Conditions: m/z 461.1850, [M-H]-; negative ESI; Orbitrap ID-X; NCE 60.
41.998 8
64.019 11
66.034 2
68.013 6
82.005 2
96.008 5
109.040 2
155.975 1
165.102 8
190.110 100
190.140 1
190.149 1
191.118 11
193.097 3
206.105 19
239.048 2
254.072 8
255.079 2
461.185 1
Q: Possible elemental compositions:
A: C14H26N10O8 (-2.7 ppm), C22H30N4O5S (-3.1 ppm), C17H28ClFN8O4 (+3.6 ppm); 109 CHNOPSFCl formulas within 5 ppm
Q: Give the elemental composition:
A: C22H30N4O5S
Q: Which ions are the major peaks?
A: 64.019 C4H2N-, 41.998 CNO-
Q: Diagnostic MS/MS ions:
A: 41.998 = cyanate
Q: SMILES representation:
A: c1c(S(=O)(=O)N2CCCC(C(=O)NCc3ccco3)C2)c[nH]c1C(=O)N1CCCCCC1
Q: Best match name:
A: 1-{[5-(AZEPANE-1-CARBONYL)-1H-PYRROL-3-YL]SULFONYL}-N-[(FURAN-2-YL)METHYL]PIPERIDINE-3-CARBOXAMIDE
